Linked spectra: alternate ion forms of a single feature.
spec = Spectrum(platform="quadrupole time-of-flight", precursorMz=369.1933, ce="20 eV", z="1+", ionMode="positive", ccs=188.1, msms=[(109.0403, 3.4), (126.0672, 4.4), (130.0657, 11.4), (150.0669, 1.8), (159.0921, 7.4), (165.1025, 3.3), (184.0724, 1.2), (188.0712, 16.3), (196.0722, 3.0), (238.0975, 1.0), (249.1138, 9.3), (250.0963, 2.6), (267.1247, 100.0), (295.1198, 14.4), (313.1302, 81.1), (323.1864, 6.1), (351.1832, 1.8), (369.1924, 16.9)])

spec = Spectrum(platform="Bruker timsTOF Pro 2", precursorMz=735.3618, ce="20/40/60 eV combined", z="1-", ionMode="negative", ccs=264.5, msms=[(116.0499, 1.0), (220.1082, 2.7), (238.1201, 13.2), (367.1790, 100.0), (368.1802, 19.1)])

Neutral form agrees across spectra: 368.1860 from 369.1933 as [M+H]+, 368.1845 from 735.3618 as [2M-H]-.
Formula	C20H24N4O3
Fragments	from the [M+H]+ precursor, 313.1302 C16H17N4O3+, 295.1198 C16H15N4O2+, 267.1247 C15H15N4O+, 188.0712 C11H10NO2+, 130.0657 C9H8N+
Smiles	Cc1cc(C(=O)NC(Cc2c[nH]c3ccccc23)C(=O)O)nn1C(C)(C)C
Name	2-[(1-tert-butyl-5-methyl-1H-pyrazol-3-yl)formamido]-3-(1H-indol-3-yl)propanoic acid
